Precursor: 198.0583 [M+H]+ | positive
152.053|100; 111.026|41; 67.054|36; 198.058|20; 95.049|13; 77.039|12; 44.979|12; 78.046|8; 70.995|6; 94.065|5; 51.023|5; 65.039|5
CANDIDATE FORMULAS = C9H11NO2S (-0.1 ppm), C7H5F2N5 (-1.4 ppm), C4H12ClN5S (+4.2 ppm)
FORMULA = C9H11NO2S
FRAGMENTS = 152.053 C8H10NS+; 111.026 C6H7S+; 67.054 C5H7+; 65.039 C5H5+; 51.023 C4H3+
GROUPS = carboxylic acid; thiazole
SMILES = O=C(O)C1CCCc2sc(C)nc21
INSTRUMENT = Orbitrap ID-X, MSn scans merged into one pseudo-MS2
COLLISION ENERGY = NCE 20/30/40/60 merged
